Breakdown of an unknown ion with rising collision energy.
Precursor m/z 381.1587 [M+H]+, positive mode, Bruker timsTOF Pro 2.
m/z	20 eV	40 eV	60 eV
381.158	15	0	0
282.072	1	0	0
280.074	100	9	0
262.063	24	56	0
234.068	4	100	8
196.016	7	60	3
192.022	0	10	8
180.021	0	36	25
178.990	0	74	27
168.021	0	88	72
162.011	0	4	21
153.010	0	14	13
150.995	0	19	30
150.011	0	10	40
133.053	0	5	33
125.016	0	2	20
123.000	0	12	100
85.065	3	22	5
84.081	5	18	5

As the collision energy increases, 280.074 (C14H15ClNO3+) gives way to 123.000 (C7H4Cl+) as the dominant ion.
fragments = 280.074 C14H15ClNO3+; 262.063 C14H13ClNO2+; 234.068 C13H13ClNO+; 196.016 C9H7ClNO2+; 180.021 C9H7ClNO+; 178.990 C9H4ClO2+; 168.021 C8H7ClNO+; 162.011 C9H5ClN+
formula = C19H25ClN2O4
smiles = CC1(CO)CCN1C(=O)Cc1c(Cl)cccc1C(=O)N1CCC1(C)CO
